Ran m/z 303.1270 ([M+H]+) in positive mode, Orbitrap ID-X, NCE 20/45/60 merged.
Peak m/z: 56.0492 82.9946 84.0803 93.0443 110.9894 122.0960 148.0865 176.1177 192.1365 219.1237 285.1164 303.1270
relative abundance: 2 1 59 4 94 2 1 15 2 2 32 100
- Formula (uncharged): C15H18N4OS
- Give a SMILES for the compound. O=C(NCc1nccc(N2CCCCC2)n1)c1cccs1
